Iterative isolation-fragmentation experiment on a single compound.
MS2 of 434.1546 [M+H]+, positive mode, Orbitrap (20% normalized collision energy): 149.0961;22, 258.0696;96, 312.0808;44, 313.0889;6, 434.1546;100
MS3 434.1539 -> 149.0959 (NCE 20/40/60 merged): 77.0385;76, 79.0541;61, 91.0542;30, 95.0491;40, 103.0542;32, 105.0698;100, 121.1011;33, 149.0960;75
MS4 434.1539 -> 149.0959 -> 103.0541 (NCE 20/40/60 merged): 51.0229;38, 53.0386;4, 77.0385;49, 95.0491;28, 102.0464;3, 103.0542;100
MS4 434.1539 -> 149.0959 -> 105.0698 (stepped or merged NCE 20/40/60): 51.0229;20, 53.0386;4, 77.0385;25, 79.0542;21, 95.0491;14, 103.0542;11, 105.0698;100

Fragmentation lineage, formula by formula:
C24H24N3O3S+ -(C14H11N3O2S)-> C10H13O+ -(C2H6O)-> C8H7+
C24H24N3O3S+ -(C14H11N3O2S)-> C10H13O+ -(C2H4O)-> C8H9+
1. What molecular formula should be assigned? C24H23N3O3S
2. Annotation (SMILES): c1(C)cc(=O)n2c(-c3ccc(NC(=O)C(C)Oc4cc(C)ccc4C)cc3)csc2n1
